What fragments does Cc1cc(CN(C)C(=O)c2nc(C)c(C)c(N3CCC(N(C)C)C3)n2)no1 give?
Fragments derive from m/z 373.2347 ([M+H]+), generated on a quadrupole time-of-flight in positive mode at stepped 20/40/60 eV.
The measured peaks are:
(174.103, 145) C10H12N3+; (176.115, 65); (189.114, 116) C10H13N4+; (203.130, 116) C11H15N4+; (204.137, 242); (328.177, 120) C17H22N5O2+; (373.236, 1000) C19H29N6O2+
